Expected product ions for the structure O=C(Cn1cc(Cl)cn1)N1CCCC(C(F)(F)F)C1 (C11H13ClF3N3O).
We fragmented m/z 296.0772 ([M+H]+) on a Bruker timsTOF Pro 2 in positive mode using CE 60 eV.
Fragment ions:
s (> 30 %): 87.9957, 115.0063 [C4H4ClN2+] | m (5–30 %): 77.0210 [C3H3F2+], 79.0300, 97.0456, 103.0360 [C5H5F2+], 104.0311 [C4H4F2N+], 124.0378 [C4H5F3N+], 152.0687 [C6H9F3N+], 166.0845 [C7H11F3N+] | w (≤ 5 %): 80.0379, 154.0846 [C6H11F3N+]
Ion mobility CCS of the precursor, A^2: 158.5
